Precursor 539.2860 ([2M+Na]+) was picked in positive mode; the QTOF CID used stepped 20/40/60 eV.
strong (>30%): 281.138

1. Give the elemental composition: C14H18N4O
2. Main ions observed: 281.138 C14H18N4NaO+
3. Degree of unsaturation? 8
